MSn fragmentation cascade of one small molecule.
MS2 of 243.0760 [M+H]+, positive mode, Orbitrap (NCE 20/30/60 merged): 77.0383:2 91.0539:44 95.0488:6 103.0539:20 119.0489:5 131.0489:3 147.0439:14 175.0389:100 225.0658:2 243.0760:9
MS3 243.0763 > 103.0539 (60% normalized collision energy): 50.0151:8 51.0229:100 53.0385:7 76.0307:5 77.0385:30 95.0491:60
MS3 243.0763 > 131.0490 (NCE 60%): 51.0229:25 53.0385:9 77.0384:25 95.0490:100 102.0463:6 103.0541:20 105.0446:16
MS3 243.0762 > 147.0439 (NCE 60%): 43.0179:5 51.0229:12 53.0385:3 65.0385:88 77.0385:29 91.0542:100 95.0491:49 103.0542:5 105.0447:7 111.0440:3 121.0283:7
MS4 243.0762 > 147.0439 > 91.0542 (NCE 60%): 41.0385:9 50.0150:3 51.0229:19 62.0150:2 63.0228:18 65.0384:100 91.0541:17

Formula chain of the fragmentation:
C13H11N2O3+ -(C5H4N2O3)-> C8H7+
C13H11N2O3+ -(C4H4N2O2)-> C9H7O+
C13H11N2O3+ -(C4H4N2O)-> C9H7O2+ -(C2O2)-> C7H7+
formula: C13H10N2O3
name: 3-(1H-pyrazol-1-ylmethyl)-1-benzofuran-2-carboxylic acid
smiles: O=C(O)c1oc2ccccc2c1Cn1cccn1
